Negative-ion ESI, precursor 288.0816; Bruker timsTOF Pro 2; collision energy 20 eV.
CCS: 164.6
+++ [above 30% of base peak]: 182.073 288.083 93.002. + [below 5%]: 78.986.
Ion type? [M-H]-. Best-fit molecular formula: C14H15N3O2S. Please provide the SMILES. Cc1cccc2c(NCCS(C)(=O)=O)c(C#N)cnc12.
